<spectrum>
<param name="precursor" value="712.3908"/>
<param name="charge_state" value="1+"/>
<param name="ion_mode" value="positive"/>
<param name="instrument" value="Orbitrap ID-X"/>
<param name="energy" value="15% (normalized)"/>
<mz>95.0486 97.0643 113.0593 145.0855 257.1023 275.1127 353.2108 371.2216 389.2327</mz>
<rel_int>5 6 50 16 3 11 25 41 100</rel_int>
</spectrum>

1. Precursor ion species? [M+NH4]+
2. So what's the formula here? C36H54O13
3. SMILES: COC1CC(OC2CCC3(C=O)C(CCC4C3CCC3(C)C(C5=CC(=O)OC5)CCC43O)C2)OC(C)C1OC1OC(CO)C(O)C(O)C1O
4. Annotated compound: Boivinide c
5. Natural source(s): Strophanthus boivinii
